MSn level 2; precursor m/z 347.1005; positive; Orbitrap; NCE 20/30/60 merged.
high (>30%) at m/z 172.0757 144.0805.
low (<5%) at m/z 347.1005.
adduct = [M+H]+
candidate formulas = C19H17F2O2P (-0.6 ppm), C18H13F3N2O2 (+0.9 ppm), C11H21F2N2O4PS (+1.3 ppm); 49 CHNOPSFCl formulas within 5 ppm
formula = C18H13F3N2O2
precursor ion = C18H14F3N2O2+
fragments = 172.0757 C11H10NO+; 144.0805 C10H10N+
rdbe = 12
name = 2,3,4-trifluoro-N-[(1-methyl-2-oxo-1,2-dihydroquinolin-3-yl)methyl]benzamide
smiles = Cn1c(=O)c(CNC(=O)c2ccc(F)c(F)c2F)cc2ccccc21
